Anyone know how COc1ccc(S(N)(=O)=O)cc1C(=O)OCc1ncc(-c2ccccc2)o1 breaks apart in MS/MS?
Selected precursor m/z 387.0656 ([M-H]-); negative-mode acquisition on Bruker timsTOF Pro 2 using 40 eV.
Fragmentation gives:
79.9820 274
106.0300 842
144.0454 320
145.0411 224
156.0123 999
170.9999 390
184.0074 268
355.0404 213
Collision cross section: 190.2
